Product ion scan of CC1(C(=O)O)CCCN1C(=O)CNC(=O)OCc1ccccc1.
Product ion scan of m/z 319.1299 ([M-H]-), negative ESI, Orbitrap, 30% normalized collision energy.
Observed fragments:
211.0716   1.00; 41.9980   0.98; 167.0818   0.96; 128.0711   0.55; 107.0496   0.14; 193.0611   0.03
